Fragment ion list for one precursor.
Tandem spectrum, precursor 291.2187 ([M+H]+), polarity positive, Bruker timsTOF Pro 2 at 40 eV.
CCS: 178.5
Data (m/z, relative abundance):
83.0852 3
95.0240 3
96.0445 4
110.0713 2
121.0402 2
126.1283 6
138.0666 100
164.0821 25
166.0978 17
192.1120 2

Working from [M+H]+: M = 291.2187 - 1.0073 = 290.2114 Da.
Neutral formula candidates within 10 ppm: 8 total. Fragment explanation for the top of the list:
C13H27FN4O2 -1.3 ppm, 5%
C16H26N4O +2.6 ppm, 100%
C9H23FN10 +7.9 ppm, 33%
The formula C16H26N4O best accounts for the observed fragments, at +2.6 ppm and RDBE 6.
Peak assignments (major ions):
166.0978 C8H12N3O+, loss of C8H15N
164.0821 C8H10N3O+, loss of C8H17N
138.0666 C6H8N3O+, loss of C10H19N
126.1283 C8H16N+, loss of C8H11N3O
95.0240 C4H3N2O+, loss of C12H24N2
Product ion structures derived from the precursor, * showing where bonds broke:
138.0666 *N(*)c1nccc(OCC)n1
95.0240 *Oc1ccnc(*)n1
Pretty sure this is 2-[4-(cyclopentylmethyl)piperazin-1-yl]-4-ethoxypyrimidine, C16H26N4O, SMILES CCOc1ccnc(N2CCN(CC3CCCC3)CC2)n1.
Isomers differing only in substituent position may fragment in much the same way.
